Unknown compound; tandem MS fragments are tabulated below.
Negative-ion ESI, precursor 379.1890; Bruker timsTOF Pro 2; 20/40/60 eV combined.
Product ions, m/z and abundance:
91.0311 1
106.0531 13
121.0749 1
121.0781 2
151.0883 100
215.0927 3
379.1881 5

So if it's [M-H]-, the molecule itself is 379.1890 + 1.0073 = 380.1963 Da.
Formula: C20H24N6O2, +0.5 ppm, RDBE 12 (one of 64 candidates at 10 ppm).
Sub-formulas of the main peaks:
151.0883 C8H11N2O-, loss of C12H12N4O
106.0531 C6H6N2-, loss of C14H17N4O2
The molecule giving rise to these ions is C1(CNC(=O)c2cnn(-c3ccccn3)c2CC)CCCOC1c1cn[nH]c1 (C20H24N6O2).
Isomers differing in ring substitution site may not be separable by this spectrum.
